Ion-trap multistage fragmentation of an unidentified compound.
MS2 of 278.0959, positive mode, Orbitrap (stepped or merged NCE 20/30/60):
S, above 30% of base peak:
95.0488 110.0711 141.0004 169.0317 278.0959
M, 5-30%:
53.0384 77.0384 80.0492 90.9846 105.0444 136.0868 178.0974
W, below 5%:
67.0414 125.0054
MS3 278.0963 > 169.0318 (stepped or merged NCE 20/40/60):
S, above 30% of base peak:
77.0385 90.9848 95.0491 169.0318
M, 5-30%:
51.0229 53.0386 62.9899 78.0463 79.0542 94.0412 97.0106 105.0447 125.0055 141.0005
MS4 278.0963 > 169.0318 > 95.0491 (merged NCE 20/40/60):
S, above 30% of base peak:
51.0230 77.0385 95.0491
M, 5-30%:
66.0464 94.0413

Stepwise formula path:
C13H16N3O2S+ -(C5H7N3)-> C8H9O2S+
1. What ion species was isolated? [M+H]+
2. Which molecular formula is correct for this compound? C13H15N3O2S
3. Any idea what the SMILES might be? O=S(=O)(CCn1cc(C2CC2)nn1)c1ccccc1
